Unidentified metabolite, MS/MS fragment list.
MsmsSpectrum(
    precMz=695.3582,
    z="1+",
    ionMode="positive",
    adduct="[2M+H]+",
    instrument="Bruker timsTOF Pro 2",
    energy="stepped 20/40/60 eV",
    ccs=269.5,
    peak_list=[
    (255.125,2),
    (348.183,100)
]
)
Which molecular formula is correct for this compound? C20H21N5O
Resolved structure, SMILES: Cc1cccc(C(=O)Nc2cccc(-c3nnc4n3CCCCC4)c2)n1
Which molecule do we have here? 6-methyl-N-(3-{5H,6H,7H,8H,9H-[1,2,4]triazolo[4,3-a]azepin-3-yl}phenyl)pyridine-2-carboxamide
